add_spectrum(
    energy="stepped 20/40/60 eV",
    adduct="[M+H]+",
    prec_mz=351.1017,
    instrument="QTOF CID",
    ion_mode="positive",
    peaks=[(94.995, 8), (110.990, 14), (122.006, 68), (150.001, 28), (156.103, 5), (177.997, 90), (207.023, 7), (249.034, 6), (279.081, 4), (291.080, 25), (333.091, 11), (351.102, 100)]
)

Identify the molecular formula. C16H18N2O5S. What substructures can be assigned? carboxylic acid, amide, thiophene. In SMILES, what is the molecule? O=C(O)CCN(CC1CCCO1)C(=O)c1ncoc1-c1cccs1.
